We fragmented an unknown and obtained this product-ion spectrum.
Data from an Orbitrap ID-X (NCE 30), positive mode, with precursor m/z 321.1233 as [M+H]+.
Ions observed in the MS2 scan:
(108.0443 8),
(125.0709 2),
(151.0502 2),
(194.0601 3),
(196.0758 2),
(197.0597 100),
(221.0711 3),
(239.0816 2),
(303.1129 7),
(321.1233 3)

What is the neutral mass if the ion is [M+H]+? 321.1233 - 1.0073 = 320.1160 Da.
5 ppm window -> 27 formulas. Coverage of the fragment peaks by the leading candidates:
C19H16N2O3 -0.2 ppm, 100%
C10H18FN6O3P -0.6 ppm, 100%
C9H14F2N8O3 +1.0 ppm, 100%
C11H18ClFN6O2 -1.1 ppm, 100%
C13H17N6O2P +3.0 ppm, 95%
Tied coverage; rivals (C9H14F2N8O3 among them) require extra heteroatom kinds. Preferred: C19H16N2O3, -0.2 ppm, RDBE 13.
Assign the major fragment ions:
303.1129 C19H15N2O2+, loss of water (H2O)
197.0597 C13H9O2+, loss of C6H8N2O
108.0443 C6H6NO+, loss of C13H11NO2
Give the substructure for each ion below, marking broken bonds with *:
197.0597 *C(=O)c1ccccc1Oc1ccccc1
108.0443 *N=Cc1ccc(C)o1
What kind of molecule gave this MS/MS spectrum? Benzenoids > Benzene and substituted derivatives > Diphenylethers
The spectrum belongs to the C19H16N2O3 compound c1ccc(C(=O)NN=Cc2ccc(C)o2)c(Oc2ccccc2)c1.
